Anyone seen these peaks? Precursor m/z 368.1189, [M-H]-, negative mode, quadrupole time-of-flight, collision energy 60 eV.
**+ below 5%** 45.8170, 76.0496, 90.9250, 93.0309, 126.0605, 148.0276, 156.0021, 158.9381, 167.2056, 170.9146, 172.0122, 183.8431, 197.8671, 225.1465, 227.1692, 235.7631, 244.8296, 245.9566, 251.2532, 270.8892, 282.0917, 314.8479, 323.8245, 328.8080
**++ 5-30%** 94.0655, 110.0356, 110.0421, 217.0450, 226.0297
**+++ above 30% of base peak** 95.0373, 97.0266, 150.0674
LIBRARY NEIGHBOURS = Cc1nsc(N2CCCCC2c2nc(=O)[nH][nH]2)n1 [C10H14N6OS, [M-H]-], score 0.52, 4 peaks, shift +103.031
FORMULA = C18H19N5O2S
SMILES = Cc1nc(-c2ccc(C(=O)N3CCCCC3c3nc(=O)[nH][nH]3)cc2)cs1
